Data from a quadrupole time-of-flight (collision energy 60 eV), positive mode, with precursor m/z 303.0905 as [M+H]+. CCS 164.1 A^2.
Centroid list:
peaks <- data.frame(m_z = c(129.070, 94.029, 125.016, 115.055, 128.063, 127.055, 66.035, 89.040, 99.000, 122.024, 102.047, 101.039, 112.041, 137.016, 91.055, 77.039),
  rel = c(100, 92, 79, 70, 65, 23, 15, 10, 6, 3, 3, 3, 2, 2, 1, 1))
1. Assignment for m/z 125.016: C7H6Cl+
2. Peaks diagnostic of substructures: 125.016 = chlorobenzyl
3. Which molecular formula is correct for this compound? C16H15ClN2O2
4. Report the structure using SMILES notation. O=C(c1cccc(=O)[nH]1)N1CCCC1c1ccccc1Cl
